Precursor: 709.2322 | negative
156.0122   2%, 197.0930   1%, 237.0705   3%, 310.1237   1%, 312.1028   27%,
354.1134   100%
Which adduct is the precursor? [2M-H]-
Formula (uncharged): C15H21N3O5S
Elucidated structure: CC(=O)N(CC(=O)O)CC1CN(C(=O)c2sc(C)nc2C)CCO1
Instrument: Bruker timsTOF Pro 2
Which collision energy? 40 eV
CCS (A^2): 248.0
